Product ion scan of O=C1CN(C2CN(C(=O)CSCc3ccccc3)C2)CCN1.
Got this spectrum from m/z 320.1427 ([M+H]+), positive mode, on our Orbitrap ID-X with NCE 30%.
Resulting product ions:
large: 91.054 [C7H7+]
medium: 111.091 [C6H11N2+]; 128.118 [C6H14N3+]; 139.086 [C7H11N2O+]; 261.106 [C14H17N2OS+]
small: 85.076 [C4H9N2+]; 97.076 [C5H9N2+]; 156.113 [C7H14N3O+]; 292.148 [C15H22N3OS+]
